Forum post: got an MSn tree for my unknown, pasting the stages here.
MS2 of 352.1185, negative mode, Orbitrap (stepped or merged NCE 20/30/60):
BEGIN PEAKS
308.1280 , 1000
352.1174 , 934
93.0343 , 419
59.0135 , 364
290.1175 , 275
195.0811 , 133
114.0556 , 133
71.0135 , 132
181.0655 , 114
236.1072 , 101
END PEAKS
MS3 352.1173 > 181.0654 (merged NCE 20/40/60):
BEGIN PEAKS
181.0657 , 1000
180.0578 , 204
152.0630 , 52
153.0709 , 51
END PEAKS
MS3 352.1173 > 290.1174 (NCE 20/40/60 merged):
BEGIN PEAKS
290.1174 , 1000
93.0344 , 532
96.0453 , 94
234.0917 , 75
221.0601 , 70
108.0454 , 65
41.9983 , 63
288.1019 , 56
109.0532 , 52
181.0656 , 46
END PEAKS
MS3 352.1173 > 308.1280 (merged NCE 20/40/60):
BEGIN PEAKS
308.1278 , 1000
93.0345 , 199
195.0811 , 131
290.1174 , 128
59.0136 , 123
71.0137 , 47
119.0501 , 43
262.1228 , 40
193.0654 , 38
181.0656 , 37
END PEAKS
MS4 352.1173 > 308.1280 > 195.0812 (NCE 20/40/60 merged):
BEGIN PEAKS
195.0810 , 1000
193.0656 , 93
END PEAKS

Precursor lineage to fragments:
C20H18NO5- -(C7H9NO4)-> C13H9O-
C20H18NO5- -(CH2O3)-> C19H16NO2-
C20H18NO5- -(CO2)-> C19H18NO3- -(C5H7NO2)-> C14H11O-
adduct: [M-H]-
formula: C20H19NO5
smiles: NC(CC1c2ccccc2Oc2ccccc21)(C(=O)O)C1CC1C(=O)O
